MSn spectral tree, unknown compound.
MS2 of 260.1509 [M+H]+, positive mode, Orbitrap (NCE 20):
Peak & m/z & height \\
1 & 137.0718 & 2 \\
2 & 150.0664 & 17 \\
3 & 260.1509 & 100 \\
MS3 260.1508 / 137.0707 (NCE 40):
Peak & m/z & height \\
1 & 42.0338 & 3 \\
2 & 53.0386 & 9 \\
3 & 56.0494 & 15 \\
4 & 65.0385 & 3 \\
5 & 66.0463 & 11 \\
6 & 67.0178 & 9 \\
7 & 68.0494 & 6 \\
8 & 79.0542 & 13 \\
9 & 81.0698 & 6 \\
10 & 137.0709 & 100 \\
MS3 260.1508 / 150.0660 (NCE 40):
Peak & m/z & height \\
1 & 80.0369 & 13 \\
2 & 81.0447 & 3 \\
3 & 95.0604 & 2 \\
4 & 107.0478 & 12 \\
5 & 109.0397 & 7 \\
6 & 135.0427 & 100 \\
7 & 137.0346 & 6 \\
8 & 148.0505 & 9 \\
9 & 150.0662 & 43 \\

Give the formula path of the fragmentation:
C13H18N5O+, minus C6H9N3 gives C7H9N2O+
C13H18N5O+, minus C6H10N2 gives C7H8N3O+
- Determine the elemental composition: C13H17N5O
- Any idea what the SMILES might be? CNc1ccc(NC(=O)c2c(C)nn(C)c2C)cn1
